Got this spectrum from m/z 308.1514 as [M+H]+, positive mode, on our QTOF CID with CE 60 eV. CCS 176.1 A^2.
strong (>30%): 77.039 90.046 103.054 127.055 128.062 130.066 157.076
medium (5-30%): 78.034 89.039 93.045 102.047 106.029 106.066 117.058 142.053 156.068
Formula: C17H17N5O
Smiles: CNC(=O)c1cccnc1NCc1ccc(-n2cccn2)cc1
Name: N-methyl-2-({[4-(1H-pyrazol-1-yl)phenyl]methyl}amino)pyridine-3-carboxamide
